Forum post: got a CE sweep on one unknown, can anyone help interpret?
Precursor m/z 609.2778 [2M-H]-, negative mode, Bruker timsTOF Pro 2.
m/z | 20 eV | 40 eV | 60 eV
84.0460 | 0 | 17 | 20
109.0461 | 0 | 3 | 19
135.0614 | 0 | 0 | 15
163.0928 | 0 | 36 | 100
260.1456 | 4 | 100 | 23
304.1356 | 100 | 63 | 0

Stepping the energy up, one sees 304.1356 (C17H19FNO3-) lose its lead to 163.0928 (C11H12F-).
Top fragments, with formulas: 304.1356 C17H19FNO3-, 260.1456 C16H19FNO-, 163.0928 C11H12F-, 135.0614 C9H8F-, 109.0461 C7H6F-, 84.0460 C4H6NO-. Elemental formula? C17H20FNO3. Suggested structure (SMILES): O=C(O)C1(C(=O)N2CCC(Cc3cccc(F)c3)CC2)CC1. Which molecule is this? 1-{4-[(3-fluorophenyl)methyl]piperidine-1-carbonyl}cyclopropane-1-carboxylic acid.
